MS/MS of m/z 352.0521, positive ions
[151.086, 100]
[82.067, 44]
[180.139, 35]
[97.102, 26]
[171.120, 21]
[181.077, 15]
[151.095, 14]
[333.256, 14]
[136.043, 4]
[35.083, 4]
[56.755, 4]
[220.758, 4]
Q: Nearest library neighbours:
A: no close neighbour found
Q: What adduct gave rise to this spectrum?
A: [M+H]+
Q: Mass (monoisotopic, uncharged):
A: 351.0444
Q: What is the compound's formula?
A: C15H14ClN3O3S
Q: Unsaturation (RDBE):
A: 10
Q: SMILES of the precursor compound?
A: COCc1cccc(NS(=O)(=O)c2c[nH]c3ncc(Cl)cc23)c1
Q: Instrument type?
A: Bruker timsTOF Pro 2
Q: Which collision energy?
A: 40 eV
Q: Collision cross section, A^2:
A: 247.0
